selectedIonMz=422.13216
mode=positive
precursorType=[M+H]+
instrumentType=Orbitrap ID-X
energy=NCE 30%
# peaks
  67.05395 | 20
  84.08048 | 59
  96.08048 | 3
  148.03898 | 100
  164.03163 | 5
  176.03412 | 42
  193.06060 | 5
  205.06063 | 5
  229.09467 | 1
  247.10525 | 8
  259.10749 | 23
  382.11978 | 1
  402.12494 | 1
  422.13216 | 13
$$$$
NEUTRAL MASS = 421.1249
FORMULA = C20H18F3N3O4
GROUPS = amide; benzene ring; pyridine; pyrrolidine; trifluoromethyl
SMILES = n1c(OCC2CCN(C(=O)Cn3c(=O)oc4ccccc43)C2)cccc1C(F)(F)F
